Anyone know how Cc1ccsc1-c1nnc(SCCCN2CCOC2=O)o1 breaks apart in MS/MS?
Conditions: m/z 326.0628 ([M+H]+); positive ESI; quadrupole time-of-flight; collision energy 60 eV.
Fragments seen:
m/z;Abundance;annotation
84.0817;3.3;C5H10N+
100.0399;100.0;C4H6NO2+
122.0065;6.6;C6H4NS+
123.0137;5.0;C6H5NS+
128.0712;33.3;C6H10NO2+
Ion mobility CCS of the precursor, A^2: 174.4
